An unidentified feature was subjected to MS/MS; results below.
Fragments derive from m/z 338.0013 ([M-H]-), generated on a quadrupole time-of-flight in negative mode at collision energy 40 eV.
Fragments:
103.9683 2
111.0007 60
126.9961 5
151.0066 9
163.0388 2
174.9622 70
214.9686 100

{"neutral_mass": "339.0081", "precursor_ion": "C13H9ClN3O4S-", "fragments": "174.9622 C6H4ClO2S-, 111.0007 C6H4Cl-", "formula": "C13H10ClN3O4S", "rdbe": "10", "groups": "aniline nitrogen; sulfonamide; benzene ring; furan; aryl chloride", "smiles": "c1(C)occc1-c1nnc(NS(=O)(=O)c2ccc(Cl)cc2)o1", "name": "4-chloro-N-[5-(2-methylfuran-3-yl)-1,3,4-oxadiazol-2-yl]benzene-1-sulfonamide"}
